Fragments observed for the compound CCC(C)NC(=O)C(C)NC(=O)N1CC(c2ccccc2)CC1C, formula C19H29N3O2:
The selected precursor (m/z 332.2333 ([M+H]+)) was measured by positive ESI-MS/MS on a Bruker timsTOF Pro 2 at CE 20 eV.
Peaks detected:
259.145 / 100 = C15H19N2O2+
231.150 / 40 = C14H19N2O+
188.108 / 66 = C12H14NO+
171.114 / 5 = C8H15N2O2+
162.129 / 5 = C11H16N+
145.102 / 12 = C11H13+
